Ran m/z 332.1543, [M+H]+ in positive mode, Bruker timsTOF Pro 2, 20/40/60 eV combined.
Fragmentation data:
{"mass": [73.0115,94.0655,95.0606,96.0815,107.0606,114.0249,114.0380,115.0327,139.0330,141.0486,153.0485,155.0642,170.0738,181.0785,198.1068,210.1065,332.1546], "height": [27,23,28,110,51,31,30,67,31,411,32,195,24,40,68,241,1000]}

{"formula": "C16H21N5OS", "smiles": "n1cccc(NC(=O)CN2CCN(c3nc(C)cs3)C(C)C2)c1"}
